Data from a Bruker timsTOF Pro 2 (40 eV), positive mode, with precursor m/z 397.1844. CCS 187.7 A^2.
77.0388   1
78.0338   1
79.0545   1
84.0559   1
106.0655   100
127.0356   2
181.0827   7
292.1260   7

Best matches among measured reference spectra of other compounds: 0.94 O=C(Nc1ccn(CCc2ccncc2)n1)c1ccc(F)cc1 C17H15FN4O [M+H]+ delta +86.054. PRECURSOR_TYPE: [M+H]+. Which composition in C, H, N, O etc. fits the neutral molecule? C22H22F2N4O. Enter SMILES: O=C(Nc1ccn(CCc2ccncc2)n1)C1(c2ccc(F)cc2F)CCCC1.
